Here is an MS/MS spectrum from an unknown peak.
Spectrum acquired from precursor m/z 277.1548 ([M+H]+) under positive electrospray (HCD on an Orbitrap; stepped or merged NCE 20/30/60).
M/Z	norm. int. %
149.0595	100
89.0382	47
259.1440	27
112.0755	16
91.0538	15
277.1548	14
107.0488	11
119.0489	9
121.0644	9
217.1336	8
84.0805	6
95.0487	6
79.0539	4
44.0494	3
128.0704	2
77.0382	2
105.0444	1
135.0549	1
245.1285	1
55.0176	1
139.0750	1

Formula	C15H20N2O3
Smiles	COCc1cccc(C(=O)NC2CCCN(C)C2=O)c1
